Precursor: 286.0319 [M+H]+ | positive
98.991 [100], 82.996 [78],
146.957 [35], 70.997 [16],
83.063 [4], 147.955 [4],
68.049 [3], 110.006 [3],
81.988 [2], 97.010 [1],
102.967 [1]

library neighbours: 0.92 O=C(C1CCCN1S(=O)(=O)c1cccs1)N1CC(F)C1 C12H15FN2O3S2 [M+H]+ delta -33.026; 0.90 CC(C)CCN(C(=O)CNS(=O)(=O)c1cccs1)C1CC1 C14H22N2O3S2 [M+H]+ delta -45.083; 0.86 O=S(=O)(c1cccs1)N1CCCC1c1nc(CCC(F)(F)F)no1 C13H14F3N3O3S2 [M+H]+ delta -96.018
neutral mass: 285.0242
formula: C10H11N3O3S2
precursor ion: C10H12N3O3S2+
fragments: 146.957 C4H3O2S2+; 82.996 C4H3S+
smiles: c1ccsc1S(=O)(=O)NCc1nc(C2CC2)no1
instrument: Bruker timsTOF Pro 2
collision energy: 60 eV
ccs: 159.6
